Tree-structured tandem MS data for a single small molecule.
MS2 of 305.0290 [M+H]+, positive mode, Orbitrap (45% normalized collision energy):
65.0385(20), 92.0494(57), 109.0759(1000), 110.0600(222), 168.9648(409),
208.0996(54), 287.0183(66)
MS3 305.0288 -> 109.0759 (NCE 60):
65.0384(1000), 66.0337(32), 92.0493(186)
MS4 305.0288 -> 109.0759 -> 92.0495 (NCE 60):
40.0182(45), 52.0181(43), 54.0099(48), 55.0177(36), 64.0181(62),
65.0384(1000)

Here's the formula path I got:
C14H14BrN2O+ -(C8H5BrO)-> C6H9N2+ -(H3N)-> C6H6N+
Question: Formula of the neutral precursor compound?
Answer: C14H13BrN2O
Question: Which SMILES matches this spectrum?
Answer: Cc1cccc(NC(=O)Cc2ccc(Br)cc2)n1
